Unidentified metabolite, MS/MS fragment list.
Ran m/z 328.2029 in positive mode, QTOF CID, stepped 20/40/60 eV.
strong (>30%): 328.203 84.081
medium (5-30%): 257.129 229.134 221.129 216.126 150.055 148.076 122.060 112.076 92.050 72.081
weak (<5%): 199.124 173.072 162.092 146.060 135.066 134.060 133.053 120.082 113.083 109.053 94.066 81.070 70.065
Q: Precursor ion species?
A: [M+H]+
Q: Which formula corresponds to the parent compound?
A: C19H25N3O2
Q: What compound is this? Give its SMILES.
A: C(#N)C1CCCC(Nc2cccc(OCC(=O)N3CCCC3)c2)C1
